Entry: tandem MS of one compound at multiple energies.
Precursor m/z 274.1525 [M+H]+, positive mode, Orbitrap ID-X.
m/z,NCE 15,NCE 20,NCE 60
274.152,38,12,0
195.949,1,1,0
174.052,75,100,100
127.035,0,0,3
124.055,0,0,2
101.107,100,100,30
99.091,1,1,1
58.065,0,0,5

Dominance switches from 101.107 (C5H13N2+) to 174.052 (C8H7F3N+) across the collision energy range.
Formula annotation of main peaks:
174.052 C8H7F3N+, 101.107 C5H13N2+
What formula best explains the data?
C13H18F3N3
SMILES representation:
N1(Cc2ccc(N)cc2C(F)(F)F)CCN(C)CC1
